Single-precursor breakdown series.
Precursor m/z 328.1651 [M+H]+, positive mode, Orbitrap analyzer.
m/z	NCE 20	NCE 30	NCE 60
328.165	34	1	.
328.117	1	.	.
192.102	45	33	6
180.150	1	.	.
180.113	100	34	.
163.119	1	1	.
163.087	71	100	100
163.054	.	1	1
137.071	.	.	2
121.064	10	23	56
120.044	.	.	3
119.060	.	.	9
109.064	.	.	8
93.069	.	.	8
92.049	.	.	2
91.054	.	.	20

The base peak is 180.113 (C9H14N3O+) when the collision energy is low and 163.087 (C9H11N2O+) when it is high.
{"formula": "C18H21N3O3", "smiles": "c1(=O)ccc(C2CC2)nn1CCNC(=O)Cc1ccccc1OC"}
